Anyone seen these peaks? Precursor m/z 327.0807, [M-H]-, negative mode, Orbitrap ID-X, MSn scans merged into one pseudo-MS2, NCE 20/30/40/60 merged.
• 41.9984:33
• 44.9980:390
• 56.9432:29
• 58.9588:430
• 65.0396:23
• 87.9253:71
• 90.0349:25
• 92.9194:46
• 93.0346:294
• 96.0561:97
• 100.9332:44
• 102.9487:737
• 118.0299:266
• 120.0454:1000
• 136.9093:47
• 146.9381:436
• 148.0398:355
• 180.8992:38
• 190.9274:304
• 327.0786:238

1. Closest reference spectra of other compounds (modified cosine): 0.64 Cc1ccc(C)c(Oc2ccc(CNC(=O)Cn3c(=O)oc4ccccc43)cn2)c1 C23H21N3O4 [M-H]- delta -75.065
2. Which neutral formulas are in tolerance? C17H16N2O3S (-0.6 ppm), C8H18FN6O3PS (-0.9 ppm), C18H9FN6 (+2.1 ppm), C10H16N8OS2 (-2.7 ppm), C13H19ClF2O5 (-2.8 ppm); 40 CHNOPSFCl formulas within 5 ppm
3. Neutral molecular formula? C17H16N2O3S
4. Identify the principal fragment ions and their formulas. 148.0398 C8H6NO2-; 120.0454 C7H6NO-; 93.0346 C6H5O-
5. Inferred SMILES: O=C(Cn1c(=O)oc2ccccc21)NCC1(c2ccsc2)CC1
